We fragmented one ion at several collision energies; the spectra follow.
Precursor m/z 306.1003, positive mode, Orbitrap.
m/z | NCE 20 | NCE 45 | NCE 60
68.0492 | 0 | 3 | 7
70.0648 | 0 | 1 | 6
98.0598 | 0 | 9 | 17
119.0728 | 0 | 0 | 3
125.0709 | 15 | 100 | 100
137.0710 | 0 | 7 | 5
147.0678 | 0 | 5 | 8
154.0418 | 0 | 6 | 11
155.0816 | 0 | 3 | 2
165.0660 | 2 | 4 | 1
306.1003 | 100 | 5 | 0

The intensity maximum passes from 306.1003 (C15H17ClN3O2+) at low energy to 125.0709 (C6H9N2O+) at high energy.
{"adduct": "[M+H]+", "fragments": "154.0418 C8H9ClN+, 125.0709 C6H9N2O+", "formula": "C15H16ClN3O2", "smiles": "Cc1ccc(NC(=O)Cn2cnc(C)c(C)c2=O)cc1Cl"}
